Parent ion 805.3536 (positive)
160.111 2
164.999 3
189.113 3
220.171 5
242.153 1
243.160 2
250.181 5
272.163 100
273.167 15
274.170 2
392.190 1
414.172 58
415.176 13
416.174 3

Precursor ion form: [2M+Na]+. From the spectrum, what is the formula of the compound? C21H29NO4S. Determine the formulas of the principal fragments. 414.172 C21H29NNaO4S+, 272.163 C15H23NNaO2+, 250.181 C15H24NO2+, 220.171 C14H22NO+, 164.999 C6H6NaO2S+. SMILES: O=C(N1CCCC2(CCCC2)C1)C1(S(=O)(=O)c2ccccc2)CCOCC1. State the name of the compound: 7-[4-(benzenesulfonyl)oxane-4-carbonyl]-7-azaspiro[4.5]decane. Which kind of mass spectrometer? Bruker timsTOF Pro 2. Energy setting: 60 eV. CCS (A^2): 274.3.
